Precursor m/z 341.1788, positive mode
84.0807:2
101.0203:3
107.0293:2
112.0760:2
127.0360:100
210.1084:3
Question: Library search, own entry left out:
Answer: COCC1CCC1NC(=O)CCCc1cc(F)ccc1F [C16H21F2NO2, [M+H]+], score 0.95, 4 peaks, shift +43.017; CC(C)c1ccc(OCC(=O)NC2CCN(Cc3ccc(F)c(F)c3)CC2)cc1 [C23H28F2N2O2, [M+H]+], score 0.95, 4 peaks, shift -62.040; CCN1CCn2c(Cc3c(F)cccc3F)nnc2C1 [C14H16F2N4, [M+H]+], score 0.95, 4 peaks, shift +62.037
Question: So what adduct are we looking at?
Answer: [M+H]+
Question: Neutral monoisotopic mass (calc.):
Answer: 340.1711
Question: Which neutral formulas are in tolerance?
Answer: C16H22F2N4O2 (+1.3 ppm), C15H27ClF2N2O2 (-4.1 ppm), C14H24N6O2S (+9.9 ppm); 43 CHNOPSFCl formulas within 10 ppm
Question: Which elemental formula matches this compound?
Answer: C16H22F2N4O2
Question: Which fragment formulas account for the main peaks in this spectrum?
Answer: 127.0360 C7H5F2+
Question: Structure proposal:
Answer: CC(NC(N)=O)C(=O)NC1CCCN(Cc2c(F)cccc2F)C1
Question: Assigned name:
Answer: 2-(carbamoylamino)-N-{1-[(2,6-difluorophenyl)methyl]piperidin-3-yl}propanamide
Question: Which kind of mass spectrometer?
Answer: Bruker timsTOF Pro 2
Question: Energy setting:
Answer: 60 eV
Question: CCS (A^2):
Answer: 179.3
